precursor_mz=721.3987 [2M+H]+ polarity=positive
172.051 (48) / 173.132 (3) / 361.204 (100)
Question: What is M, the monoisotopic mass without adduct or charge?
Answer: 360.1950
Question: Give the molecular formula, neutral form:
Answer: C22H24N4O
Question: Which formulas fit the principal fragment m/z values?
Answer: 361.204 C22H25N4O+, 173.132 C13H17+, 172.051 C9H6N3O+
Question: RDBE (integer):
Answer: 13
Question: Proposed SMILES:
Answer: CCc1ccc(C2CCN(C(=O)c3ccc(-c4ncn[nH]4)cc3)CC2)cc1
Question: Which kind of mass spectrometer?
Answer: Bruker timsTOF Pro 2
Question: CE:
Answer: 60 eV
Question: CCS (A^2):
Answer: 279.7
